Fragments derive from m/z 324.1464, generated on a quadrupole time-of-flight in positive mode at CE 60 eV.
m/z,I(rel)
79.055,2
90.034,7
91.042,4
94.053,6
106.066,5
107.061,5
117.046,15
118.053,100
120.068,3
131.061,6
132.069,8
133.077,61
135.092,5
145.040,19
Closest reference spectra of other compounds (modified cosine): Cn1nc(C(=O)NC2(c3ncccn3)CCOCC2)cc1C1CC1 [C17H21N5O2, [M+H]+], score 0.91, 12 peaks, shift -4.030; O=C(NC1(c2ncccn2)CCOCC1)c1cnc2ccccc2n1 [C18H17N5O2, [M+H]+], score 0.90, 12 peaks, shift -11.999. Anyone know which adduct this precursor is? [M+H]+. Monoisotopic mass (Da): 323.1382. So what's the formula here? C17H17N5O2. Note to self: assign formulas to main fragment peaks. 145.040 C8H5N2O+, 133.077 C8H9N2+, 132.069 C8H8N2+, 131.061 C8H7N2+, 118.053 C7H6N2+, 117.046 C7H5N2+, 94.053 C5H6N2+, 90.034 C6H4N+. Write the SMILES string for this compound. O=C(NC1(c2ncccn2)CCOCC1)c1n[nH]c2ccccc12.
